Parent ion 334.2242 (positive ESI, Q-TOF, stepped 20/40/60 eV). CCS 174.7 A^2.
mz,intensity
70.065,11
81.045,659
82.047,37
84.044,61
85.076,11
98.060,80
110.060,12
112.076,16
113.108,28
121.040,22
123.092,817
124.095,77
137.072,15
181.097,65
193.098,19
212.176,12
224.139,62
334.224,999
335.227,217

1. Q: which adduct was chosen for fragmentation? [M+H]+
2. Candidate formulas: C17H27N5O2 (+1.3 ppm), C17H35NOS2 (+2.8 ppm), C12H28ClN9 (+3.9 ppm), C14H31N5O2S (-8.8 ppm), C17H32FNO2S (+9.4 ppm); 12 CHNOPSFCl formulas within 10 ppm
3. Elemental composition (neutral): C17H27N5O2
4. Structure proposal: CC(C)n1ccnc1CN1CCCN(C(=O)C2CCC(=O)N2)CC1
